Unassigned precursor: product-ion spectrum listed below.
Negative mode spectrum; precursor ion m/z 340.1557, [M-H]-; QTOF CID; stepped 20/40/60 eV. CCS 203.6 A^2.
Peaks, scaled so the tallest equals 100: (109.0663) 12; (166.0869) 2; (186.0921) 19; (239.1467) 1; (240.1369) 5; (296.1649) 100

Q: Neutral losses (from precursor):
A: CO2 (carbon dioxide) to 296.1649
Q: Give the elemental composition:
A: C20H23NO4
Q: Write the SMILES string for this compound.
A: CCc1cc(C)c(C(=O)N2CCC(C(=O)O)(c3ccccc3)CC2)o1
